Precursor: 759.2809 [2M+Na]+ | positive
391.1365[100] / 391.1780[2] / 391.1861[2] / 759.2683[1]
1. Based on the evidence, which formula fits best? C17H19F3N4O2
2. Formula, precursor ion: C34H38F6N8NaO4+
3. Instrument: Bruker timsTOF Pro 2
4. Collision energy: 20 eV
5. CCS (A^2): 279.7
